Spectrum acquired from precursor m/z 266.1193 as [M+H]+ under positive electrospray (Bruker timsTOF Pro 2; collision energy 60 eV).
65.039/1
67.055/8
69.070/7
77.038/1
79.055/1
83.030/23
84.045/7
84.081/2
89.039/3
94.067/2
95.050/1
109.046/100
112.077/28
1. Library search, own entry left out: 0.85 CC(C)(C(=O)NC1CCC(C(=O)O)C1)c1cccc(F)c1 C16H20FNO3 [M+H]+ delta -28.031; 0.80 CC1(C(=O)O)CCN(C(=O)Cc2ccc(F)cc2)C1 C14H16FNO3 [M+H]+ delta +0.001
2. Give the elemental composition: C14H16FNO3
3. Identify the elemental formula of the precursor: C14H17FNO3+
4. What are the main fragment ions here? 112.077 C6H10NO+, 109.046 C7H6F+, 67.055 C5H7+
5. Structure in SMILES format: O=C(Cc1ccccc1F)NC1CCC(C(=O)O)C1
